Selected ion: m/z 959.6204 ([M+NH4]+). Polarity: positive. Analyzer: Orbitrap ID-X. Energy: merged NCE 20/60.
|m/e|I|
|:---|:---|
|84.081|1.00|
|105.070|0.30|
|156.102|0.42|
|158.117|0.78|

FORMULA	C53H83NO13
GROUPS	ester; amide; ketone; alcohol; methoxy; piperidine
SMILES	CCOC(=O)C1CCCCN1C(=O)C(=O)C1(O)OC(CC(OC)C(C)=CC=CC=CC(C)CC(C)C(=O)C(OC)C(O)C(C)=CC(C)C(=O)C=CC(C)CC2CCC(O)C(OC)C2)CCC1C
NAME	Seco Rapamycin ethyl ester
